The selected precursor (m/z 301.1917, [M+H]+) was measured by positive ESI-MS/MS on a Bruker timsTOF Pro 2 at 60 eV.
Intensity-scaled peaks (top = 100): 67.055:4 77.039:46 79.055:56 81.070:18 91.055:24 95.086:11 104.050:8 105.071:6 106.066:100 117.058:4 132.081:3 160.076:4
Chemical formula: C18H24N2O2. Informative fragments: 77.039 = phenyl. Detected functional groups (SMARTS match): lactam; secondary amine; benzene ring. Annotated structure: O=C1C(NC2CCCC3OCCC23)CCN1c1ccccc1.
